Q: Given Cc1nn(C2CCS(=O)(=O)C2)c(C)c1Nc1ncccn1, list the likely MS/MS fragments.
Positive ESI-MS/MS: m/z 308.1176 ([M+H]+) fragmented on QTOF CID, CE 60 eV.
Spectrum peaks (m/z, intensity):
#1 Ion at 79.0293, int. 38
#2 Ion at 80.0370, int. 37
#3 Ion at 80.0495, int. 17
#4 Ion at 81.0457, int. 14
#5 Ion at 95.0608, int. 87
#6 Ion at 96.0567, int. 100
#7 Ion at 119.0167, int. 76
#8 Ion at 120.0559, int. 28
#9 Ion at 121.0771, int. 13
#10 Ion at 122.0719, int. 31
#11 Ion at 132.0555, int. 19
#12 Ion at 133.0640, int. 34
#13 Ion at 146.0720, int. 54
#14 Ion at 157.0639, int. 15
#15 Ion at 173.0837, int. 34
#16 Ion at 188.0933, int. 18
